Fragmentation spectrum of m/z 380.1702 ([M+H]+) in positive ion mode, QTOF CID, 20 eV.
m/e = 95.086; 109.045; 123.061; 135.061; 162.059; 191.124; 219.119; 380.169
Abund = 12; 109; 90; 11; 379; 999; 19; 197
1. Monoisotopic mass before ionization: 379.1617
2. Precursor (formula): C20H27FNO3S+
3. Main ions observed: 191.124 C13H16F+; 162.059 C6H12NO2S+; 123.061 C8H8F+; 109.045 C7H6F+
4. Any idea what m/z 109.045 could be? C7H6F+
5. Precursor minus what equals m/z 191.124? C7H11NO3S
6. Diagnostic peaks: 109.045 = fluorobenzyl
7. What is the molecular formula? C20H26FNO3S
8. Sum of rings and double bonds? 8
9. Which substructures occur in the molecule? amide, sulfone, benzene ring, pyrrolidine, aryl fluoride
10. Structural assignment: O=C(N1CC2CCS(=O)(=O)C2C1)C1(Cc2cccc(F)c2)CCCCC1
